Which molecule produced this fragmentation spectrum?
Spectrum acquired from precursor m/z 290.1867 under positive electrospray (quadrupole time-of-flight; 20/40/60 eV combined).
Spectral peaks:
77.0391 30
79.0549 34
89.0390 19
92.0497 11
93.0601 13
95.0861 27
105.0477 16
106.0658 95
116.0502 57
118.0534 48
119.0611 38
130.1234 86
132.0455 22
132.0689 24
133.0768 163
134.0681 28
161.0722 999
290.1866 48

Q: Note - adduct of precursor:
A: [M+H]+
Q: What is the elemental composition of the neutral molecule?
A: C16H23N3O2
Q: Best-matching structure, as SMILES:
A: Cc1ccc(-c2n[nH]cc2CNCC2(CO)CCCC2)o1
